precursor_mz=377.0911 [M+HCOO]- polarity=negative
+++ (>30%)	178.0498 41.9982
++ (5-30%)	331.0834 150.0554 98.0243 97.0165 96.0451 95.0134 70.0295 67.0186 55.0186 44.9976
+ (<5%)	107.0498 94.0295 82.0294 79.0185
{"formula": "C17H17ClN2O3", "rdbe": "10", "groups": "amide; lactam; benzene ring; furan; aryl chloride", "smiles": "Cc1ccc(N2CC(C(=O)NCc3ccco3)CC2=O)cc1Cl", "instrument": "Orbitrap ID-X, MSn scans merged into one pseudo-MS2", "collision_energy": "merged NCE 15/20/40/60"}
